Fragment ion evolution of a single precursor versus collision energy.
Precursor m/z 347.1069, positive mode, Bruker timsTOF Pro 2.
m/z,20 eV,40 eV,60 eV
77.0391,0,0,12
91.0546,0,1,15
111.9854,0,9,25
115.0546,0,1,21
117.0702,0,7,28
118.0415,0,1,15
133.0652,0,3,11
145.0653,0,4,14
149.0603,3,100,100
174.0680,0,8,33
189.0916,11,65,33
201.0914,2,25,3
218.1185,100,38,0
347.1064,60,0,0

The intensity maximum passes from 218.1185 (C13H16NO2+) at low energy to 149.0603 (C9H9O2+) at high energy.
{"adduct": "[M+H]+", "fragments": "218.1185 C13H16NO2+, 201.0914 C13H13O2+, 189.0916 C12H13O2+, 174.0680 C11H10O2+, 149.0603 C9H9O2+, 145.0653 C10H9O+, 133.0652 C9H9O+, 118.0415 C8H6O+", "formula": "C17H18N2O4S", "smiles": "O=C(O)c1csc(CN2CCCC2c2cccc3c2OCCO3)n1"}
